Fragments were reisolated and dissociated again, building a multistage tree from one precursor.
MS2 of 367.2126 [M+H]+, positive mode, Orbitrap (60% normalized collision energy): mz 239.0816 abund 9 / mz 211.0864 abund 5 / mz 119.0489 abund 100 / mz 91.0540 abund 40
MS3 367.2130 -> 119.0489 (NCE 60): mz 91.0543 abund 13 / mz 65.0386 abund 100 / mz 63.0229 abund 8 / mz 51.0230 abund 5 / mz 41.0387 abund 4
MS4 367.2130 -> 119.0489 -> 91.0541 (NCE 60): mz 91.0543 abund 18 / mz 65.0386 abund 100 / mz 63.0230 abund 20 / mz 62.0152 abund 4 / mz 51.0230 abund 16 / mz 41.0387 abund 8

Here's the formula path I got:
C21H27N4O2+ -(C13H20N4O)-> C8H7O+ -(CO)-> C7H7+
1. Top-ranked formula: C21H26N4O2
2. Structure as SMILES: CCNC(=O)c1ccc(NCc2cccc(C(=O)N3CCCCC3)c2)nc1
